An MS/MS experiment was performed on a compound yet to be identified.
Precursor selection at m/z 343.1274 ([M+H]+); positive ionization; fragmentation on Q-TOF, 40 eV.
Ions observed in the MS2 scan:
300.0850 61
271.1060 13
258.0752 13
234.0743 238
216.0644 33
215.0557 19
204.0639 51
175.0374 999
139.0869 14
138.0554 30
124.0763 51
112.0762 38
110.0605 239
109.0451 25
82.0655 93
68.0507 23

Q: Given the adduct [M+H]+, what is the neutral mass? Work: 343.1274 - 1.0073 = 342.1201 Da.
formula_candidates=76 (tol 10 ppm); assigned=C16H17F3N2O3; error=+2.9 ppm; rdbe=8
Consistent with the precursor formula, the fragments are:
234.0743 C10H11F3NO2+, loss of C6H7NO
204.0639 C9H9F3NO+, loss of C7H9NO2
175.0374 C8H6F3O+, loss of C8H12N2O2
138.0554 C7H8NO2+, loss of C9H10F3NO
112.0762 C6H10NO+, loss of C10H8F3NO2
110.0605 C6H8NO+, loss of C10H10F3NO2
82.0655 C5H8N+, loss of C11H10F3NO3
Product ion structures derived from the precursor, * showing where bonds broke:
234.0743 *N(C)C(=O)Cc1ccc(OC(F)(F)F)cc1
175.0374 *Cc1ccc(OC(F)(F)F)cc1
112.0762 *Cc1c(C)noc1C
110.0605 *Cc1c(C)noc1C
In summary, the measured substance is Cc1noc(C)c1CN(C)C(=O)Cc1ccc(OC(F)(F)F)cc1, of composition C16H17F3N2O3.
